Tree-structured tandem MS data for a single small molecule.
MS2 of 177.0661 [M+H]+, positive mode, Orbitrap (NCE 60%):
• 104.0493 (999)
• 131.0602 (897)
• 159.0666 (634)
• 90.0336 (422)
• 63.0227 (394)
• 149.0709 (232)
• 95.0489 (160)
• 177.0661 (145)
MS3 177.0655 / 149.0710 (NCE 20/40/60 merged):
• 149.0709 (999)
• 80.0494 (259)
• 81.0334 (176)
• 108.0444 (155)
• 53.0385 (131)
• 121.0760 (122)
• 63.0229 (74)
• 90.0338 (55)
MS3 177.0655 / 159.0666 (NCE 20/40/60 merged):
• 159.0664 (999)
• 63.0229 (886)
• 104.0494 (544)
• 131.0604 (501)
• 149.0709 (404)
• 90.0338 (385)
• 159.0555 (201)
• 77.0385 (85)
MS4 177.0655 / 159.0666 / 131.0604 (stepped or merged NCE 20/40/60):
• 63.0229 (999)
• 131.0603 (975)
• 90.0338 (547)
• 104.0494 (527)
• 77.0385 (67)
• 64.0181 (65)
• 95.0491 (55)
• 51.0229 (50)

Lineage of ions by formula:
C9H9N2O2+, minus CO gives C8H9N2O+
Q: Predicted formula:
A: C9H8N2O2
Q: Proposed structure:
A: Cc1nc2c(C(=O)O)cccc2[nH]1
